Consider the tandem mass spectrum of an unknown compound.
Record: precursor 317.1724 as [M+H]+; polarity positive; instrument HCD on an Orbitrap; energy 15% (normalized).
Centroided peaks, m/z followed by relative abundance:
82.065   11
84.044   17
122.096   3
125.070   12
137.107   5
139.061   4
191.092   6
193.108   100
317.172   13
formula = C15H20N6O2
smiles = CCc1cnc(OC2CCN(C(=O)c3cn(C)nn3)CC2)nc1
